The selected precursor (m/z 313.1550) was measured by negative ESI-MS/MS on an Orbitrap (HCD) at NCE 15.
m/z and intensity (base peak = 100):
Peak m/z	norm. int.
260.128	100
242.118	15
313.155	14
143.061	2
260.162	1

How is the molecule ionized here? [M-H]-. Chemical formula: C18H22N2O3. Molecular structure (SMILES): N#CCCN(Cc1ccccc1)C(=O)C1CCCCC1C(=O)O.
